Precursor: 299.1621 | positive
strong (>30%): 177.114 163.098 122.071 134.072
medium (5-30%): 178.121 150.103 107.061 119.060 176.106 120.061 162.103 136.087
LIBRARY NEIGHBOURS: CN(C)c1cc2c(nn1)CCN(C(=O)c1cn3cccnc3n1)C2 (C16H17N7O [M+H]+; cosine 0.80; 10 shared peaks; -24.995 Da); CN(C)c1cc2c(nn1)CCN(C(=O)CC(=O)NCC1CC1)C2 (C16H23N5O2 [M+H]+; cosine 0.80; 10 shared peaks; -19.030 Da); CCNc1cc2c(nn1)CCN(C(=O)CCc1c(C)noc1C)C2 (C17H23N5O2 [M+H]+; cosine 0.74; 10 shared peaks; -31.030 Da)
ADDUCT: [M+H]+
NEUTRAL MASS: 298.1542
CANDIDATE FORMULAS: C15H18N6O (+2.1 ppm), C13H28FO2PS (+5.6 ppm), C10H18F4N6 (+6.4 ppm), C11H24ClFN4O2 (-7.9 ppm), C12H28ClN2O2P (-9.6 ppm); 28 CHNOPSFCl formulas within 10 ppm
FORMULA: C15H18N6O
SMILES: Cc1nccc(C(=O)N2CCc3nnc(N(C)C)cc3C2)n1
INSTRUMENT: Bruker timsTOF Pro 2
COLLISION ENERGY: 60 eV
CCS: 174.5
